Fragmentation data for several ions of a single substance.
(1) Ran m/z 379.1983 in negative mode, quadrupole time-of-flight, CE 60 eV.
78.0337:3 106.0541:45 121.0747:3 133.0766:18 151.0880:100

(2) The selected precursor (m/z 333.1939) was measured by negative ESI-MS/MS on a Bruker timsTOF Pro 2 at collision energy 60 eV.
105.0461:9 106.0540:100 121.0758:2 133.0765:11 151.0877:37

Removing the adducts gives 334.2001 from 379.1983 as [M+HCOO]-, 334.2012 from 333.1939 as [M-H]-.
FORMULA: C17H26N4O3
FRAGMENTS: from the [M-H]- precursor, 151.0877 C8H11N2O-, 133.0765 C8H9N2-, 106.0540 C6H6N2-, 105.0461 C6H5N2-
SMILES: O=C(NCC1CCCOC1c1cn[nH]c1)N1CCC2CCC(O)C21
